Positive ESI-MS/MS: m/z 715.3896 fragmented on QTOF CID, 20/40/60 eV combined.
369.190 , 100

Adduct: [2M+Na]+
Formula: C18H26N4O3
